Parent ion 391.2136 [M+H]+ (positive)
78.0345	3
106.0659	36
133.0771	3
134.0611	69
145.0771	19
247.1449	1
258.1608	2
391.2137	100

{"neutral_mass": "390.2056", "candidate_formulas": "C23H26N4O2 (+1.9 ppm), C19H34O6S (-3.3 ppm), C16H31N4O5P (+8.0 ppm), C17H31FN4O3S (-9.7 ppm); 76 CHNOPSFCl formulas within 10 ppm", "formula": "C23H26N4O2", "fragments": "145.0771 C9H9N2+; 134.0611 C8H8NO+; 106.0659 C7H8N+; 78.0345 C5H4N+", "smiles": "O=C(CCc1ccccn1)NC1CC(Cn2ccnc2-c2ccccc2)CC1O", "instrument": "Bruker timsTOF Pro 2", "collision_energy": "stepped 20/40/60 eV", "ccs": "196.8"}
